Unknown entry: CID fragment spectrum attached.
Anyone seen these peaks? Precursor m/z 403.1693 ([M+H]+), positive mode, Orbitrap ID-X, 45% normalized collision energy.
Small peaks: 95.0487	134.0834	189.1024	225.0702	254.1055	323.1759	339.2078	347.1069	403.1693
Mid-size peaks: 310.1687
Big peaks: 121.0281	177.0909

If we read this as [M+H]+, the neutral should be 403.1693 - 1.0073 = 402.1620 Da.
Only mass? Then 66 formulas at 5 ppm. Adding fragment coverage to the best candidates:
C14H26N8O2S2 0.0 ppm, 98%
C11H22ClF3N10O +0.4 ppm, 98%
C19H20F2N6O2 +1.1 ppm, 98%
C21H26N2O4S +1.7 ppm, 97%
C16H21F3N6O3 -1.7 ppm, 98%
C14H26N8O2S2 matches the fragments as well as C21H26N2O4S; still, the formula is C21H26N2O4S (+1.7 ppm, RDBE 10).
Assign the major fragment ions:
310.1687 C19H22N2O2+, loss of C2H5O2S
177.0909 C11H13O2+, loss of C10H14N2O2S
121.0281 C7H5O2+, loss of C14H22N2O2S
95.0487 C6H7O+, loss of C15H20N2O3S
Our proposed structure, CCCCOc1ccc(C(=O)Nc2ccc(N3CCCCS3(=O)=O)cc2)cc1, matches the formula C21H26N2O4S.
